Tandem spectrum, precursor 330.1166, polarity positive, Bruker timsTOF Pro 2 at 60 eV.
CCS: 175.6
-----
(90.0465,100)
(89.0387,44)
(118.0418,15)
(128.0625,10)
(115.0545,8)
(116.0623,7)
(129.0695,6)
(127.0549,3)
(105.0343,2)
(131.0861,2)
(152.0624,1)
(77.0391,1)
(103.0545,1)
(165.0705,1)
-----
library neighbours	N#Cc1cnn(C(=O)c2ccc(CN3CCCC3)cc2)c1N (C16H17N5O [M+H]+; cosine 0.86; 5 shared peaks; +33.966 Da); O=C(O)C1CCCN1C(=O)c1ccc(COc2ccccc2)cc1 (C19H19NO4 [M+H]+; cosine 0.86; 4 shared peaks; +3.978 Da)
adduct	[M+H]+
formula	C18H19NO3S
smiles	CN(C(=O)c1cccc(CS(=O)(=O)c2ccccc2)c1)C1CC1
name	3-[(benzenesulfonyl)methyl]-N-cyclopropyl-N-methylbenzamide
